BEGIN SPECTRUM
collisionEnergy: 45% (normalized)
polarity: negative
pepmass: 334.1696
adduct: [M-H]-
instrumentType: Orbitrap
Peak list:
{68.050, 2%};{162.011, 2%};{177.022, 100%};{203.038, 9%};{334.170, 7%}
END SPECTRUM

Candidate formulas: C18H26ClN3O (+1.3 ppm), C16H25N5OS (-3.3 ppm), C17H31Cl2NO (-4.2 ppm), C16H30FNOS2 (+4.7 ppm); 14 CHNOPSFCl formulas within 5 ppm. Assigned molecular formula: C18H26ClN3O. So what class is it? Quinolines and derivatives / Aminoquinolines and derivatives. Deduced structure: CCN(CCO)CCCC(C)Nc1ccnc2cc(Cl)ccc12. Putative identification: Hydroxychloroquine.
